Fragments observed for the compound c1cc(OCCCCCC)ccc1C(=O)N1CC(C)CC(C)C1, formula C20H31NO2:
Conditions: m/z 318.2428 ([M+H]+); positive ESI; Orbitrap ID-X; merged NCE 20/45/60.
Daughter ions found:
strong (>30%): 121.0282 [C7H5O2+] 318.2428 [C20H32NO2+]
medium (5-30%): 55.0540 [C4H7+] 205.1224 [C13H17O2+]
weak (<5%): 65.0383 [C5H5+] 97.1010 [C7H13+] 111.0437 114.1275 [C7H16N+] 140.1069 [C8H14NO+]
